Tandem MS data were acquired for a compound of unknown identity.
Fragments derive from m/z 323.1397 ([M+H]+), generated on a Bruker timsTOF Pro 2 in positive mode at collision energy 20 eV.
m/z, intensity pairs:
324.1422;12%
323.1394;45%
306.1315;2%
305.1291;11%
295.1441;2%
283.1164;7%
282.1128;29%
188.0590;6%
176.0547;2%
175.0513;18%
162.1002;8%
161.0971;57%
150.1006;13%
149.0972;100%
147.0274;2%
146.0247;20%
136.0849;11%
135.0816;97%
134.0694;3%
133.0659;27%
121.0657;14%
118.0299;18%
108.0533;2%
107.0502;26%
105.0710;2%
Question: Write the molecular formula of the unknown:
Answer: C19H18N2O3
Question: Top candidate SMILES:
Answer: CCOc1ccc(C2CC2NC(=O)c2nccc3occc23)cc1
